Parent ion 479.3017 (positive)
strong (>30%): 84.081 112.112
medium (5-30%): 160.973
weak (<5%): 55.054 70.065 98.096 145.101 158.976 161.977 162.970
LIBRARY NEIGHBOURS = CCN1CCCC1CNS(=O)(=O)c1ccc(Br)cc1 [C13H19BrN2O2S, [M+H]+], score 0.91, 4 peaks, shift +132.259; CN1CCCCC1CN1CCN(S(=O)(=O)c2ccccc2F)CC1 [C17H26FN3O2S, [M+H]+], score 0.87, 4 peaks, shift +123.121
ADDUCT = [M+H]+
FORMULA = C28H38N4O3
PRECURSOR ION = C28H39N4O3+
DIAGNOSTIC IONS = 84.081 = tetrahydropyridinium (piperidine type)
RDBE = 12
SMILES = COc1cc2c(NC3CCN(C)CC3)cc(-c3ccc(C)o3)nc2cc1OCCCN1CCCC1
INSTRUMENT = Orbitrap ID-X
COLLISION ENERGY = 60% (normalized)
